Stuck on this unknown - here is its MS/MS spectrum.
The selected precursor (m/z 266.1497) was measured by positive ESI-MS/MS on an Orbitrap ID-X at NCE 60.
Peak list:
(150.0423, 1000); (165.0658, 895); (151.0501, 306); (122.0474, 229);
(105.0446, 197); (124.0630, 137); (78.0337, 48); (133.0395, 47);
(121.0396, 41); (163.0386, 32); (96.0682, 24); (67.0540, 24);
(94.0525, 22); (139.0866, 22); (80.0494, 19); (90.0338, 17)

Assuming [M+H]+, what neutral mass results? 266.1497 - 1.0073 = 265.1424 Da.
Only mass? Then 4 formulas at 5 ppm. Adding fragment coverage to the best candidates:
C11H21F2N3S 0.0 ppm, 4%
C13H19N3O3 -0.8 ppm, 100%
C8H20ClN7O +2.4 ppm, 2%
C7H20N7O2P +3.1 ppm, 37%
Top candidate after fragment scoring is C13H19N3O3 at -0.8 ppm with RDBE 6.
With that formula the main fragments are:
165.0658 C8H9N2O2+, loss of C5H11NO
151.0501 C7H7N2O2+, loss of C6H13NO
150.0423 C7H6N2O2+, loss of C6H14NO
133.0395 C7H5N2O+, loss of C6H15NO2
124.0630 C6H8N2O+, loss of C7H12NO2
122.0474 C6H6N2O+, loss of C7H14NO2
121.0396 C6H5N2O+, loss of C7H15NO2
105.0446 C6H5N2+, loss of C7H15NO3
78.0337 C5H4N+, loss of C8H16N2O3
We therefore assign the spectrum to O1CCCC1CNC(=O)Nc1ccc(OC)nc1C, a compound of formula C13H19N3O3.
